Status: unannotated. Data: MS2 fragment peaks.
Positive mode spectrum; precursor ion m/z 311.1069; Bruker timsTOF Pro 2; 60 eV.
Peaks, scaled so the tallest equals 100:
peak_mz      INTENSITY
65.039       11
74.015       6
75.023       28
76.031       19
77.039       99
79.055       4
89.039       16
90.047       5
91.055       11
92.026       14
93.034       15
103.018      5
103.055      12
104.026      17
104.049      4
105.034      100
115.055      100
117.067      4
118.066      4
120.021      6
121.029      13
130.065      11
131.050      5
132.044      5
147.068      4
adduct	[M+H]+
formula	C14H18N2O4S
smiles	C1C(OC)CN1C(=O)c1cccc(S(=O)(=O)NCC=C)c1
